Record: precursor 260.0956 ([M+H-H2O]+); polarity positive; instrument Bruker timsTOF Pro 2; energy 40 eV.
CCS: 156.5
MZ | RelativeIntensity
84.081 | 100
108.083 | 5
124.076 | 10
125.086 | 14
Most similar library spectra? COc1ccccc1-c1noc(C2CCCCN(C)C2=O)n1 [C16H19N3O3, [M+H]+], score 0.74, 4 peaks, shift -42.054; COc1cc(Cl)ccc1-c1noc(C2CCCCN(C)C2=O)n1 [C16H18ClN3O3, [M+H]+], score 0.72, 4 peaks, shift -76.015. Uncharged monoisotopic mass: 277.0984. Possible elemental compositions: C11H19NO5S (+1.8 ppm), C15H11N5O (+9.1 ppm), C7H12F5N5O (+9.7 ppm); 28 CHNOPSFCl formulas within 10 ppm. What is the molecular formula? C11H19NO5S. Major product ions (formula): 124.076 C7H10NO+, 84.081 C5H10N+. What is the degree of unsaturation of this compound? 3. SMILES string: CC(C)S(=O)(=O)CC(=O)NC1(C(=O)O)CCCC1.
